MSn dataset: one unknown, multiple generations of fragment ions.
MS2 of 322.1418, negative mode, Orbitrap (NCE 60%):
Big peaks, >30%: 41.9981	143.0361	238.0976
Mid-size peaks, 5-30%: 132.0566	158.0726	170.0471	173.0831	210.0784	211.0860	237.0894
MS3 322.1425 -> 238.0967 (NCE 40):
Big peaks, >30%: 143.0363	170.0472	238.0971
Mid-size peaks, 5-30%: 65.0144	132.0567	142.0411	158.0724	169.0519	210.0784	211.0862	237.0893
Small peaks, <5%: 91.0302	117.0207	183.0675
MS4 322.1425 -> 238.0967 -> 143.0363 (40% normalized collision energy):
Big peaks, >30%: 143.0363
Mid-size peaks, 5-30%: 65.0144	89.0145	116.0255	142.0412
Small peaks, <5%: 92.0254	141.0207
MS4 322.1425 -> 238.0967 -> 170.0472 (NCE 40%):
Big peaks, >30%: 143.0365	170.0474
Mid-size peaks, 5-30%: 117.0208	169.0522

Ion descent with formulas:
C16H16N7O- -(C4H6NO)-> C12H10N6- -(C5H7N2)-> C7H3N4-
adduct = [M-H]-
formula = C16H17N7O
smiles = O=C1NCCC1n1cc(Nc2nccn3nc(C4CC4)cc23)cn1
